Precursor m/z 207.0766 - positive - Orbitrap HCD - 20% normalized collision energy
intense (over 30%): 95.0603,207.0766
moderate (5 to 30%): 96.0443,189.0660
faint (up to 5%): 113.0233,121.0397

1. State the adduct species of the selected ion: [M+H]+
2. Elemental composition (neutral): C10H10N2O3
3. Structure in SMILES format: O=C(O)C1CC1C(=O)Nc1ccncc1
